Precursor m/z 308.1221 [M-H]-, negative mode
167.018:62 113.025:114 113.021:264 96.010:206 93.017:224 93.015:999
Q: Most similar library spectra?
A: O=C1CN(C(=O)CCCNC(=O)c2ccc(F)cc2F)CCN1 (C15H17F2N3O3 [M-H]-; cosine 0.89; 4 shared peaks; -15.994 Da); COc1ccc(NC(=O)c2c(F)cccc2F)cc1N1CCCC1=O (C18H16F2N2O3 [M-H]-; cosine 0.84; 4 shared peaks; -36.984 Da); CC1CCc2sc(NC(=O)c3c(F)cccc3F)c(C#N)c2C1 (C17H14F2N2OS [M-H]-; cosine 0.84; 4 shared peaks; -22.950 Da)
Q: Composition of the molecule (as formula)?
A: C15H17F2N3O2
Q: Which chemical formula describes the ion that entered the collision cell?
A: C15H16F2N3O2-
Q: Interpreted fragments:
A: 167.018 C8H3F2NO-, 113.021 C6H3F2-, 93.015 C6H2F-
Q: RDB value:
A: 8
Q: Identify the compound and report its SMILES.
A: CCC(NC(=O)NCc1cc(C)no1)c1cc(F)ccc1F
Q: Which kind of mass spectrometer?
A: Bruker timsTOF Pro 2
Q: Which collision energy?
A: 60 eV
Q: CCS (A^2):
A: 171.4
